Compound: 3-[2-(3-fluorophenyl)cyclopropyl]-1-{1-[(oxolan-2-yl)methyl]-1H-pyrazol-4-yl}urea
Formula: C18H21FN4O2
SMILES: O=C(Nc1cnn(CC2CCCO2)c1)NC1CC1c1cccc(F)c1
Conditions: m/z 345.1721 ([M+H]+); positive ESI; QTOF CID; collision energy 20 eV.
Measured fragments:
high (> 30 %): 152.087; 194.093; 345.173
mid (5–30 %): 135.061; 223.120
low (≤ 5 %): 109.045
